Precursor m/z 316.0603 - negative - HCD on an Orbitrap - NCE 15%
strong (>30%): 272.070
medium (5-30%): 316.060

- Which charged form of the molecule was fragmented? [M-H]-
- Exact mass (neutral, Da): 317.0688
- Which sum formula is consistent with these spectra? C19H11NO4
- Structure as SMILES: O=C(O)c1cc2ccccc2cc1N1C(=O)c2ccccc2C1=O
